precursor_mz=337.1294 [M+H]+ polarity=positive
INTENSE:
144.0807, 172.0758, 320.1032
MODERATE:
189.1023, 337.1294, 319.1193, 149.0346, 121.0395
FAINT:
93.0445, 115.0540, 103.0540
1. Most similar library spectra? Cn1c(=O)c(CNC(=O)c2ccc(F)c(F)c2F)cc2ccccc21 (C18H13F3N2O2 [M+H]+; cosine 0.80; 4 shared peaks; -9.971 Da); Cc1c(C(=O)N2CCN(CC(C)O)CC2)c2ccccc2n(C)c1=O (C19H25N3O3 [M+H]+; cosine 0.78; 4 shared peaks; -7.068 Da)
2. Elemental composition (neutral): C18H16N4O3
3. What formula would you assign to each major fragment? 320.1032 C18H14N3O3+, 319.1193 C18H15N4O2+, 189.1023 C11H13N2O+, 172.0758 C11H10NO+, 144.0807 C10H10N+
4. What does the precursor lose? H3N (ammonia) to 320.1032, H2O (water) to 319.1193
5. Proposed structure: Cn1c(=O)c(CNC(=O)c2cccnc2C(N)=O)cc2ccccc21
6. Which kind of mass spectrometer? Orbitrap ID-X
7. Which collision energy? merged NCE 15/20/60
